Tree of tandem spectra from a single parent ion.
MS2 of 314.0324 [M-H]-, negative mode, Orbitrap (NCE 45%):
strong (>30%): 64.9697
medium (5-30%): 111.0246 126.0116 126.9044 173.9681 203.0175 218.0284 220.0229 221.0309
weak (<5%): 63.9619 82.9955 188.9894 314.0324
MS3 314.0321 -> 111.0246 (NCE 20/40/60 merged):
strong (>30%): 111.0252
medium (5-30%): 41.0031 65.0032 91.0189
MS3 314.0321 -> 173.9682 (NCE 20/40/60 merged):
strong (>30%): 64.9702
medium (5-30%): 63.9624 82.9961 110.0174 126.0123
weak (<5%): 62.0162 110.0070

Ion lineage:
C13H13FNO3S2- -(C7H9NO2S2)-> C6H4FO-
C13H13FNO3S2- -(C8H9FO)-> C5H4NO2S2-
1. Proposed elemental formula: C13H14FNO3S2
2. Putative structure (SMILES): c1cc(S(=O)(=O)NCc2ccsc2)cc(F)c1OCC
